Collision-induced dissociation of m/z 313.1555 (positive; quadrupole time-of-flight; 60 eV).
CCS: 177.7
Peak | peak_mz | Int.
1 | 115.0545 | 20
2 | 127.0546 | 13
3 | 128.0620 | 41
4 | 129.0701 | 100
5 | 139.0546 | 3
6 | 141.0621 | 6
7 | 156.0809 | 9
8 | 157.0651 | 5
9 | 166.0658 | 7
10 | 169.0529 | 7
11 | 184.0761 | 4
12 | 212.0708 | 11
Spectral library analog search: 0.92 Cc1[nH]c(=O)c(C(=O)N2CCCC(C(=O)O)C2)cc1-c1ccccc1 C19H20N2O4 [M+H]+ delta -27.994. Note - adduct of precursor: [M+H]+. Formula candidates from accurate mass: C18H20N2O3 (+2.7 ppm), C8H21FN8O2S (-3.2 ppm), C12H21N6O2P (+6.0 ppm); 36 CHNOPSFCl formulas within 10 ppm. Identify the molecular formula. C18H20N2O3. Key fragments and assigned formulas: 212.0708 C13H10NO2+, 169.0529 C11H7NO+, 156.0809 C11H10N+. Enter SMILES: Cc1[nH]c(=O)c(C(=O)NCC2CCCO2)cc1-c1ccccc1.
